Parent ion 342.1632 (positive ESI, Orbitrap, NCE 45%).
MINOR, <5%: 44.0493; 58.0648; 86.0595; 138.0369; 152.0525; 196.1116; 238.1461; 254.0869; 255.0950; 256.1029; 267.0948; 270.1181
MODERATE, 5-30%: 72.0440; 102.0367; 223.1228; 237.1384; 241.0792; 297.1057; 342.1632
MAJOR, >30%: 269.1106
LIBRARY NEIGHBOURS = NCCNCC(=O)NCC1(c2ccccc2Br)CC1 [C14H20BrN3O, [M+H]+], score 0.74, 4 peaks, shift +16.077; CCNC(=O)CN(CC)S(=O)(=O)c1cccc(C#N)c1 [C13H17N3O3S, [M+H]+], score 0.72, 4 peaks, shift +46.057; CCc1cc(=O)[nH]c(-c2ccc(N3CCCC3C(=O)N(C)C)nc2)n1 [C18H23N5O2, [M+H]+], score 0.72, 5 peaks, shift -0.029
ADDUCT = [M+H]+
CANDIDATE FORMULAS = C19H23N3OS (-0.8 ppm), C17H25FNO3P (+0.9 ppm), C11H25ClFN7S (-1.6 ppm), C15H26ClF2NO3 (-2.9 ppm), C12H20FN9S (+3.8 ppm); 20 CHNOPSFCl formulas within 5 ppm
FORMULA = C19H23N3OS
FRAGMENTS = 297.1057 C17H17N2OS+, 270.1181 C16H18N2S+, 269.1106 C16H17N2S+, 241.0792 C14H13N2S+, 223.1228 C15H15N2+, 102.0367 C4H8NS+, 72.0440 C3H6NO+
GROUPS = amide, thioether, benzene ring, pyrimidine
SMILES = C(=O)(CSc1nc(-c2cccc(C)c2)nc2c1CCCC2)N(C)C
